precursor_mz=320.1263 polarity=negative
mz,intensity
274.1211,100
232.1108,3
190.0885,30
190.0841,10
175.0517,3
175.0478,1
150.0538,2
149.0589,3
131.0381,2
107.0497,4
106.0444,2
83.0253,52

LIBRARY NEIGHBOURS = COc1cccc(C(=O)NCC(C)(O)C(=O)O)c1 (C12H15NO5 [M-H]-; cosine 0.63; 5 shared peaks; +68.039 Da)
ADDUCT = [M+HCOO]-
CANDIDATE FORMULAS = C12H22NO4P (-2.0 ppm), C6H19ClFN7O2 (+3.0 ppm), C14H17N3O3 (+4.0 ppm), C11H21N3O3S (-8.2 ppm), C9H17F4N3O2 (+8.8 ppm); 17 CHNOPSFCl formulas within 10 ppm
FORMULA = C14H17N3O3
GROUPS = amide; phenol; benzene ring
SMILES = Cc1nc(C(C)(C)NC(=O)c2ccc(C)c(O)c2)no1
INSTRUMENT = Bruker timsTOF Pro 2
COLLISION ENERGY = stepped 20/40/60 eV
CCS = 177.6
